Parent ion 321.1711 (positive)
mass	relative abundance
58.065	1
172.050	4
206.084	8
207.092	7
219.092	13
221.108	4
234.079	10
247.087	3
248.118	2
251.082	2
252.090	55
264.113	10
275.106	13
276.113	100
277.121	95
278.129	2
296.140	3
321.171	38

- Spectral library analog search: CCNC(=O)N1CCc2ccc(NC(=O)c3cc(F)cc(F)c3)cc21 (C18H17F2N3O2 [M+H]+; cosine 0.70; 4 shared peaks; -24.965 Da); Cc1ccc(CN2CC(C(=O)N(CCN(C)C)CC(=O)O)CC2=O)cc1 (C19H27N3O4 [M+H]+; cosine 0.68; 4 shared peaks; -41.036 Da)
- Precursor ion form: [M+H]+
- Possible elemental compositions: C19H20N4O (+0.4 ppm), C11H21F5N4O (+0.8 ppm), C15H25FO6 (+1.0 ppm), C19H28S2 (+1.8 ppm), C16H21FN4O2 (-3.2 ppm); 14 CHNOPSFCl formulas within 5 ppm
- Give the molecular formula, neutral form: C19H20N4O
- Inferred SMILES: c12cccc3c1n(c(-c1ccc(CN(C)C)cc1)n2)CCNC3=O
- MS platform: Orbitrap ID-X
- Energy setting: NCE 45%
